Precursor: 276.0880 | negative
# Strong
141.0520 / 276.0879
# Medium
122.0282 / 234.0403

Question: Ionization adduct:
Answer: [M-H]-
Question: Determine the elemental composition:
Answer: C12H17F2NO2S
Question: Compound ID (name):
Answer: N-[2-(3,4-difluorophenyl)propyl]propane-1-sulfonamide
Question: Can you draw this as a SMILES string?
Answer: Fc1ccc(C(C)CNS(=O)(=O)CCC)cc1F
Question: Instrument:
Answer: Bruker timsTOF Pro 2
Question: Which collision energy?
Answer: 20 eV
Question: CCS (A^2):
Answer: 161.8
